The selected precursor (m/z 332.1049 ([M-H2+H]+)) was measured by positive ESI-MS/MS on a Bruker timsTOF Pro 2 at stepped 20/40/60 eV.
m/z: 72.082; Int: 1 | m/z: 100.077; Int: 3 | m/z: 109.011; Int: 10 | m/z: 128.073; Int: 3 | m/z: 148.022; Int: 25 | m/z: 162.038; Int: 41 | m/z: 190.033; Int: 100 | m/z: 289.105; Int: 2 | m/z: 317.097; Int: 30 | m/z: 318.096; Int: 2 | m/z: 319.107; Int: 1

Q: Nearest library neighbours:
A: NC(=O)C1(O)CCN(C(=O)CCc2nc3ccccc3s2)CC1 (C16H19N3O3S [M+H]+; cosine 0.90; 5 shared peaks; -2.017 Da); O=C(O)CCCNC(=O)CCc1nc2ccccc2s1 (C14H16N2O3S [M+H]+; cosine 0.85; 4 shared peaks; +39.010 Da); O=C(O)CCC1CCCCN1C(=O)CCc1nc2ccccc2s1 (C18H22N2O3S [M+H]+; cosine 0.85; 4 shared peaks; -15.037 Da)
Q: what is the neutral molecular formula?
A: C16H19N3O3S
Q: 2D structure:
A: CC(C)(CNC(=O)C12CCC(=O)N1c1ccccc1S2)C(N)=O
